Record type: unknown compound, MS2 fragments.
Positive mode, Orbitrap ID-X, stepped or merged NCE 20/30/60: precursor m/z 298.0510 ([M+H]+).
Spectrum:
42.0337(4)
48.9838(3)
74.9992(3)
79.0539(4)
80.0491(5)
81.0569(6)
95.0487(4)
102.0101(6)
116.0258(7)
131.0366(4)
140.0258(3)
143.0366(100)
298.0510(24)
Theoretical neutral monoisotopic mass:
297.0436
Precursor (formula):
C13H14Cl2N3O+
Annotate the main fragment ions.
143.0366 C6H8ClN2+; 131.0366 C5H8ClN2+; 80.0491 C5H6N+; 79.0539 C6H7+; 42.0337 C2H4N+
Formula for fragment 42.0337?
C2H4N+
What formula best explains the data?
C13H13Cl2N3O
Which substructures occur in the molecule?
amide, benzene ring, pyrazole, aryl chloride
Translate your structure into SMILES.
n1(CC(=O)Nc2ccccc2Cl)nc(C)c(Cl)c1C
